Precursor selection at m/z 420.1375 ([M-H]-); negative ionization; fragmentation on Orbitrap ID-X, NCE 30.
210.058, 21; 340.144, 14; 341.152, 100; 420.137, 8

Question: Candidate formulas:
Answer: C15H22ClF2N7O3 (+1.7 ppm), C15H24F5N3O3S (-2.6 ppm), C23H23N3O3S (-2.9 ppm), C16H28F4NO3PS (-3.8 ppm); 89 CHNOPSFCl formulas within 5 ppm
Question: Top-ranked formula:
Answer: C23H23N3O3S
Question: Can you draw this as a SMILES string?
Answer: CS(=O)(=O)N1CCCc2cc(C(=O)Nc3ccc(Cc4ccncc4)cc3)ccc21
